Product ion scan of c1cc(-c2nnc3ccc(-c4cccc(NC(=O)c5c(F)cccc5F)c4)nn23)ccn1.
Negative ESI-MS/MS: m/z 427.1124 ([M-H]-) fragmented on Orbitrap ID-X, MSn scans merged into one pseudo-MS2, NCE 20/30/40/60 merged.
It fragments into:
30-100%: 73.0083; 93.0146; 169.0518; 196.0628
5-30%: 41.9984; 113.0207; 117.0459; 141.0458; 143.0250; 287.1048; 313.0839
0-5%: 72.0005
